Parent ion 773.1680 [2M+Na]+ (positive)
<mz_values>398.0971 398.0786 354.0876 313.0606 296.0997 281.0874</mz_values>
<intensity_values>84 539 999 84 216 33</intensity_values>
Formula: C17H17N3O5S
Instrument: Bruker timsTOF Pro 2
Which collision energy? 60 eV
CCS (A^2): 248.8
